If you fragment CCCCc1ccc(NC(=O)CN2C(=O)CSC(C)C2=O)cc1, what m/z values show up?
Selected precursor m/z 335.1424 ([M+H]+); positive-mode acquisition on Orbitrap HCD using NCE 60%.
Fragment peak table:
w [0-5%]: 57.0570; 58.9947; 73.0103; 158.0269. m [5-30%]: 88.0212; 150.1275. s [30-100%]: 85.0102; 102.0368; 130.0318.
